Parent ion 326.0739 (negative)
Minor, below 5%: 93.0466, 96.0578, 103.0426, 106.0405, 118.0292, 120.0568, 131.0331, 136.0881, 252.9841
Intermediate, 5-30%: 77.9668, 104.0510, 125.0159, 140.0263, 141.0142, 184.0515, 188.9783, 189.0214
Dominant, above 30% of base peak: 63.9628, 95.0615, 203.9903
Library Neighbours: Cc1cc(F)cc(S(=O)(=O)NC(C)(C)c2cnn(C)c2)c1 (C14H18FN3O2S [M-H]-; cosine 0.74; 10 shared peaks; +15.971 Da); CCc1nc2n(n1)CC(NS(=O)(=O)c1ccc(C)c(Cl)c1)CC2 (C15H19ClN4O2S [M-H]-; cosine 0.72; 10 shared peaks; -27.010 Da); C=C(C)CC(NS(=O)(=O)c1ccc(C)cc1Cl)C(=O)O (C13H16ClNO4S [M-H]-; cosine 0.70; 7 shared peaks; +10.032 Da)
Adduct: [M-H]-
Formula: C14H18ClN3O2S
Fragments: 188.9783 C7H6ClO2S-, 125.0159 C7H6Cl-, 104.0510 C7H6N-, 95.0615 C5H7N2-, 63.9628 O2S-
Groups: sulfonamide; benzene ring; pyrazole; aryl chloride
Smiles: Cc1ccc(S(=O)(=O)NC(C)c2cn(C)nc2C)cc1Cl
Instrument: Bruker timsTOF Pro 2
Collision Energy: 60 eV
Ccs: 173.0
